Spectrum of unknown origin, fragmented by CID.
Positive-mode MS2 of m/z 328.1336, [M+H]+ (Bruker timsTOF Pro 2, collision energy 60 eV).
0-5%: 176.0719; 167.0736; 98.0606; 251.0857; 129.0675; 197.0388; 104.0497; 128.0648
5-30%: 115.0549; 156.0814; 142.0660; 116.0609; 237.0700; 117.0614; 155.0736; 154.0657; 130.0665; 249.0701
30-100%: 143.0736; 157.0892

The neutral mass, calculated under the [M+H]+ assumption, is 328.1336 - 1.0073 = 327.1263 Da.
Formula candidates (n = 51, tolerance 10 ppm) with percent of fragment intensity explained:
C13H19FN5O2P +0.9 ppm, 97%
C14H21N3O4S +3.2 ppm, 97%
C12H18FN7OS -4.4 ppm, 98%
C12H18FN7OS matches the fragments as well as C14H21N3O4S; still, the formula is C14H21N3O4S (+3.2 ppm, RDBE 6).
Candidate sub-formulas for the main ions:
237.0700 C11H13N2O2S+, loss of C3H9NO2
157.0892 C11H11N+, loss of C3H11N2O4S
156.0814 C11H10N+, loss of C3H12N2O4S
143.0736 C10H9N+, loss of C4H13N2O4S
142.0660 C10H8N+, loss of C4H14N2O4S
Taken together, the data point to rac-2-[(3R,4S)-4-hydroxy-1-[4-(methylsulfamoyl)phenyl]pyrrolidin-3-yl]-N-methylacetamide (C14H21N3O4S; CNC(=O)CC1CN(c2ccc(S(=O)(=O)NC)cc2)CC1O).
